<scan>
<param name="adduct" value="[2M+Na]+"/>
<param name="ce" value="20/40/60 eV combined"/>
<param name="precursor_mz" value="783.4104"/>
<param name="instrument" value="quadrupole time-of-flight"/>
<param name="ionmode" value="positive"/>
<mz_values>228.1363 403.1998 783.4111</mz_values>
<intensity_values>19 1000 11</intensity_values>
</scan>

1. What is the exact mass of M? 380.2100
2. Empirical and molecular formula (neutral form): C23H28N2O3
3. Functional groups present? alcohol; urea; benzene ring; piperidine
4. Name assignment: N-[(2,3-dihydro-1-benzofuran-3-yl)methyl]-4-hydroxy-4-[(3-methylphenyl)methyl]piperidine-1-carboxamide
5. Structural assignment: Cc1cccc(CC2(O)CCN(C(=O)NCC3COc4ccccc43)CC2)c1
